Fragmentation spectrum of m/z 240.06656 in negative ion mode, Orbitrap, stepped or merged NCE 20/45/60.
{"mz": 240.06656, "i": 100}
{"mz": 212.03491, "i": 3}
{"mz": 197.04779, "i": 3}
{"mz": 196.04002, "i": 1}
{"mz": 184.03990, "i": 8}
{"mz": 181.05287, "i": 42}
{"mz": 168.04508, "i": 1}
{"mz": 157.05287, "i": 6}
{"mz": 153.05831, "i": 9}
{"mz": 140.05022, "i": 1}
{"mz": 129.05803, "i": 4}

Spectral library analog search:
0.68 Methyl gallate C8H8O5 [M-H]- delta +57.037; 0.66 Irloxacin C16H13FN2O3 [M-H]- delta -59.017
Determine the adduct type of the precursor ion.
[M-H]-
Based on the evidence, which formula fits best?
C14H11NO3
Assign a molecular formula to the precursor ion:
C14H10NO3-
Annotate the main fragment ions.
181.05287 C12H7NO-, 153.05831 C11H7N-
Class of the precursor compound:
Organoheterocyclic compounds / Indoles and derivatives
Structure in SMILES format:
COC(=O)c1cc(O)c2[nH]c3ccccc3c2c1
Give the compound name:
Clausine E
